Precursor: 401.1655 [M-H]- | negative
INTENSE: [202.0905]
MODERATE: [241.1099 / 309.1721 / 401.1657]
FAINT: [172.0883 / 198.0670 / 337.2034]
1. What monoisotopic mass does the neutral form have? 402.1726
2. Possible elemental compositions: C20H26N4O3S (+0.5 ppm), C18H28FN2O5P (+2.0 ppm), C17H25ClF2N6O (-4.6 ppm); 123 CHNOPSFCl formulas within 10 ppm
3. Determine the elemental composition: C20H26N4O3S
4. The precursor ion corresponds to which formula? C20H25N4O3S-
5. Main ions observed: 309.1721 C18H21N4O-; 241.1099 C13H13N4O-; 202.0905 C9H16NO2S-; 198.0670 C11H8N3O-
6. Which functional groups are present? sulfone, urea, benzene ring, pyrazole
7. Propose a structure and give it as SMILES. O=C(Nc1cnn(Cc2ccccc2)c1)N1CCS(=O)(=O)C2(CCCCC2)C1
8. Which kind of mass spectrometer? Bruker timsTOF Pro 2
9. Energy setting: 20 eV
10. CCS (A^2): 202.3
